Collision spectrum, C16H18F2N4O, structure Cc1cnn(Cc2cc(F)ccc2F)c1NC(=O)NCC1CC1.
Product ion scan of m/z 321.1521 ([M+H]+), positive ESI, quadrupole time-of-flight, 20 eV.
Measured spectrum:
tall (over 30%): 224.0999 250.0791 321.1529
medium (5 to 30%): 127.0358 267.1054
short (up to 5%): 152.1186 178.0978
Ion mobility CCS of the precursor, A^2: 176.5
